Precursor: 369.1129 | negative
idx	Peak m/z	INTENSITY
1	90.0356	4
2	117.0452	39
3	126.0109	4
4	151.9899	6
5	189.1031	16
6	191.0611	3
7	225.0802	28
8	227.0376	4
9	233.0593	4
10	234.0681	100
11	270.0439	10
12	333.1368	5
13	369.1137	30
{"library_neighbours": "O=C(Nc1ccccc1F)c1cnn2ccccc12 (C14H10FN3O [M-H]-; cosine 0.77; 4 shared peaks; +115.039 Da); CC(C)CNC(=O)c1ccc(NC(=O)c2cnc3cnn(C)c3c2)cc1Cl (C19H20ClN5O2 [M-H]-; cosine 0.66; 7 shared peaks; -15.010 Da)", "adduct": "[M-H]-", "formula": "C19H19ClN4O2", "groups": "amide; benzene ring; pyridine; aryl chloride", "smiles": "CC(C)CNC(=O)c1ccc(NC(=O)c2cnc3cc[nH]c3c2)cc1Cl", "name": "N-{3-chloro-4-[(2-methylpropyl)carbamoyl]phenyl}-1H-pyrrolo[3,2-b]pyridine-6-carboxamide", "instrument": "Bruker timsTOF Pro 2", "collision_energy": "40 eV", "ccs": "198.9"}
